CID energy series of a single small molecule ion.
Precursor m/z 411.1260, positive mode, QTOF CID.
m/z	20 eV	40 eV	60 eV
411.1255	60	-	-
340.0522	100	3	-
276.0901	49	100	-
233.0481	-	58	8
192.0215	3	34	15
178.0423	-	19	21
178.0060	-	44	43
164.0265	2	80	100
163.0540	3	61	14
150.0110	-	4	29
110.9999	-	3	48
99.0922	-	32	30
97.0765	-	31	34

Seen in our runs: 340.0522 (C14H15ClN3O3S+) tops the low-energy scan, 164.0265 (C9H7ClN+) tops the high-energy scan.
Adduct	[M+H]+
Formula	C18H23ClN4O3S
Smiles	c1cc(Cl)ccc1-c1cc(CN2CCN(S(=O)(=O)N3CCCC3)CC2)on1
